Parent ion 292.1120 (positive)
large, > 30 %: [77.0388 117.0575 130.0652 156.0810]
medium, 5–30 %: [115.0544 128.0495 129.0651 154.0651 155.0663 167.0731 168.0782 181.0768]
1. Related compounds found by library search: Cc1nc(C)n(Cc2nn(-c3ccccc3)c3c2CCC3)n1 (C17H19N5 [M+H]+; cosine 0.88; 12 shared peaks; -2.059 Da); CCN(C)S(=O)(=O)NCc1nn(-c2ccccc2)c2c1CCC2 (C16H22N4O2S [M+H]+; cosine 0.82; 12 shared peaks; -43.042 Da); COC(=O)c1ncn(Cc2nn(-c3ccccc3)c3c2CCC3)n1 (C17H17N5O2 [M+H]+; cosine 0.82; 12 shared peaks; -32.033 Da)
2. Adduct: [M+H]+
3. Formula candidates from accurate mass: C14H17N3O2S (+2.0 ppm), C6H13F4N7O2 (-6.7 ppm), C16H18ClNO2 (+7.3 ppm); 35 CHNOPSFCl formulas within 10 ppm
4. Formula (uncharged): C14H17N3O2S
5. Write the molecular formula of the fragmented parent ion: C14H18N3O2S+
6. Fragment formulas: 181.0768 C12H9N2+; 167.0731 C12H9N+; 154.0651 C11H8N+; 77.0388 C6H5+
7. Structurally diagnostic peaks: 77.0388 = phenyl
8. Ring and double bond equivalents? 8
9. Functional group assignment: sulfonamide; benzene ring; pyrazole
10. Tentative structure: c1(CNS(C)(=O)=O)nn(-c2ccccc2)c2c1CCC2
11. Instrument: Bruker timsTOF Pro 2
12. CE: 60 eV
13. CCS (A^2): 166.2
